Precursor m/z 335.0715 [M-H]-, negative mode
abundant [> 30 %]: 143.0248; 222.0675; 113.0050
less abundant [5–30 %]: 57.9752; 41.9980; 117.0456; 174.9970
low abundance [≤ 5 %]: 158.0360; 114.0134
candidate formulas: C15H13F5O3 (+0.9 ppm), C7H16Cl2F2N8O (-1.3 ppm), C16H12N6OS (-1.6 ppm), C8H14ClFN10S (-2.5 ppm), C9H18F2N2O7S (-4.5 ppm); 52 CHNOPSFCl formulas within 5 ppm
formula: C16H12N6OS
smiles: Cc1nnc2sc(-c3cccc(NC(=O)c4cccnc4)c3)nn12
instrument: Orbitrap ID-X
collision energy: 60% (normalized)
